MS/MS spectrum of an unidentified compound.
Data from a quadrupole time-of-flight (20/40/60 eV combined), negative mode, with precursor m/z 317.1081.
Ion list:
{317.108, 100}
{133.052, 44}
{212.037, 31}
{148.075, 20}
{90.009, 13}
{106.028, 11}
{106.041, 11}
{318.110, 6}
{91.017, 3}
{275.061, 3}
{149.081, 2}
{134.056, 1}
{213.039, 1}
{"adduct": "[M-H]-", "formula": "C15H18N4O2S", "smiles": "Cc1cccc(CS(=O)(=O)Nc2nn(C(C)C)cc2C#N)c1"}
